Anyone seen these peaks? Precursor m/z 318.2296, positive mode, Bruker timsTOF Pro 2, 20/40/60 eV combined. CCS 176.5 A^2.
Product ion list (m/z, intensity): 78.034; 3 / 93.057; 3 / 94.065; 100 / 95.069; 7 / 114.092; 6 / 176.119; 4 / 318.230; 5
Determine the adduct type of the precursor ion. [M+H]+. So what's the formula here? C17H27N5O. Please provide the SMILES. CCN1CCOC(CNCc2ccn(C)c2)C1c1nccn1C.
